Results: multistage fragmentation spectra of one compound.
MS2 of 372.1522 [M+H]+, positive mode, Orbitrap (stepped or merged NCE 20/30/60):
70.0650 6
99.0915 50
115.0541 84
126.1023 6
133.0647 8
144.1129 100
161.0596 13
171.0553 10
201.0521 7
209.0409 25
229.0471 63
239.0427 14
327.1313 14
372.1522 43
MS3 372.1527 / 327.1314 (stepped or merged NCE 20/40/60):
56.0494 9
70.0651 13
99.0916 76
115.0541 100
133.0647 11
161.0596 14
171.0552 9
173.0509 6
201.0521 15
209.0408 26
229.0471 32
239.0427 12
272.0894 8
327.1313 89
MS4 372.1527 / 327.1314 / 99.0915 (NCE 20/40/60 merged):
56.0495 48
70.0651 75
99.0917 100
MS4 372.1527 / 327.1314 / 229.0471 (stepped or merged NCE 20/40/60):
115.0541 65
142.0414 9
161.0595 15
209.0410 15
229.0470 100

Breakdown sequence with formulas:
C17H21F3N3O3+, minus CH3NO gives C16H18F3N2O2+, minus C11H7F3O2 gives C5H11N2+
C17H21F3N3O3+, minus CH3NO gives C16H18F3N2O2+, minus C5H10N2 gives C11H8F3O2+
Formula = C17H20F3N3O3
Smiles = NC(=O)CN1CCN(C(=O)C2CC2c2ccc(OC(F)(F)F)cc2)CC1
